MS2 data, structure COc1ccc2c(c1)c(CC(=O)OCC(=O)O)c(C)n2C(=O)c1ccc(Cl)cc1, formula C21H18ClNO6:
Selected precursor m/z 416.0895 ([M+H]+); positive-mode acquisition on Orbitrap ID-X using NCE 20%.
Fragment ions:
tall (30-100%): 138.9942
medium (5-30%): 174.0912
short (0-5%): 260.0918, 312.0791
